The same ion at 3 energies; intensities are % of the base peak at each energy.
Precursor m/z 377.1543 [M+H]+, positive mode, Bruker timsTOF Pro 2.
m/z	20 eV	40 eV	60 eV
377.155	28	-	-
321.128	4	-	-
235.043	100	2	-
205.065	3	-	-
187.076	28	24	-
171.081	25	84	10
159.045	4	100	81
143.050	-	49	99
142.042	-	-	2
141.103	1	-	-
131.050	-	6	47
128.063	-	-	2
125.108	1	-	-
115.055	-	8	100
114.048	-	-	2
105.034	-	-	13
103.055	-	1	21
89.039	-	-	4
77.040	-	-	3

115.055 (C9H7+) becomes the base peak at high energy, while 235.043 (C12H11O3S+) holds that role at low energy.
1. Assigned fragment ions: 235.043 C12H11O3S+; 171.081 C12H11O+; 143.050 C10H7O+; 115.055 C9H7+
2. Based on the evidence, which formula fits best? C19H24N2O4S
3. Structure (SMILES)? O(CC)c1ccc(S(=O)(=O)NC2CCN(C(=O)CC)C2)c2ccccc12
